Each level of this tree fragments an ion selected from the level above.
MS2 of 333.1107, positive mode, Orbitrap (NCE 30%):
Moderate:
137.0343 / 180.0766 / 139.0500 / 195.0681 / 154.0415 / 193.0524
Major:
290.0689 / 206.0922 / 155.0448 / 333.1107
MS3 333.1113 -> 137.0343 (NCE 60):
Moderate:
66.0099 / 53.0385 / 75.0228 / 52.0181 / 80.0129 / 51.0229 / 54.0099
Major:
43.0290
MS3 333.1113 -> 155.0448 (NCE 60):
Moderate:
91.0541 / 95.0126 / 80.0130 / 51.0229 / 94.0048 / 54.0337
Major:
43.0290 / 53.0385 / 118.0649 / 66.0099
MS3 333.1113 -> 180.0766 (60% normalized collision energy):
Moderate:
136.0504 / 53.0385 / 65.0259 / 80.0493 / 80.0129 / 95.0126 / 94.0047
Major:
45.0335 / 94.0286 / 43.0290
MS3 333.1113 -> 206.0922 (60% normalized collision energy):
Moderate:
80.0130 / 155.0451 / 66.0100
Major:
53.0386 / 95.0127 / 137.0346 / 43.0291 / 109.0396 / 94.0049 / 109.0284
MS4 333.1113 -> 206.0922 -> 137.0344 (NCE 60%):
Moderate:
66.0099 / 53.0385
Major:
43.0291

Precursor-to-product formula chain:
C16H18ClN4O2+ -(C10H13ClN2)-> C6H5N2O2+
C16H18ClN4O2+ -(C8H8ClN)-> C8H10N3O2+
C16H18ClN4O2+ -(C6H6ClN)-> C10H12N3O2+ -(C4H7N)-> C6H5N2O2+
Precursor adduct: [M+H]+. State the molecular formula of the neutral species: C16H17ClN4O2. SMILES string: c1cccc(Cl)c1N1CCN(C(=O)c2ccc(=O)n(C)n2)CC1.
